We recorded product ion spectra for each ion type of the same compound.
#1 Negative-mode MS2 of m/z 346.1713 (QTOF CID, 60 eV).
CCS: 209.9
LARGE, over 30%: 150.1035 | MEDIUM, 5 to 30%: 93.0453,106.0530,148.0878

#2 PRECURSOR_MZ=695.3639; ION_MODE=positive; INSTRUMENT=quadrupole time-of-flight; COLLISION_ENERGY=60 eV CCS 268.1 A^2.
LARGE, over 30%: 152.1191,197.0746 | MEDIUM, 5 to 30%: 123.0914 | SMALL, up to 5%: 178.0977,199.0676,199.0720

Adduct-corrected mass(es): 347.1786 from 346.1713 as [M-H]-; 347.1783 from 695.3639 as [2M+H]+.
Write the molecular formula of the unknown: C17H25N5OS
Assign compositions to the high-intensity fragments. from the [M-H]- precursor, 150.1035 C8H12N3-, 148.0878 C8H10N3-, 106.0530 C6H6N2-, 93.0453 C5H5N2-
Compound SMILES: Cc1nc(CC(C)C)c(NC(=O)N2CCC(c3c[nH]cn3)CC2)s1
